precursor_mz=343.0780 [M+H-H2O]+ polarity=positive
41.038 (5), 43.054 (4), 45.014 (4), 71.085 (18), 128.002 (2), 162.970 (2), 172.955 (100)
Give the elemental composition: C14H19BCl2N2O4. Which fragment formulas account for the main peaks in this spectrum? 172.955 C7H3Cl2O+, 71.085 C5H11+, 45.014 BH2O2+, 43.054 C3H7+, 41.038 C3H5+. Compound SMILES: CC(C)CC(NC(=O)CNC(=O)c1cc(Cl)ccc1Cl)B(O)O. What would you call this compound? Ixazomib. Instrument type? Orbitrap ID-X. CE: 60% (normalized).
